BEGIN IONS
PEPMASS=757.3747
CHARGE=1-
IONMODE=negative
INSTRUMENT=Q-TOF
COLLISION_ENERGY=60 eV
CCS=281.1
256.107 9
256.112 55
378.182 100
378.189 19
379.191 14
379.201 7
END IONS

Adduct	[2M-H]-
Formula	C22H25N3O3
Smiles	Cc1cccc(C)c1OC1CCN(C(=O)c2ccc3c(c2)[nH]c(=O)n3C)CC1
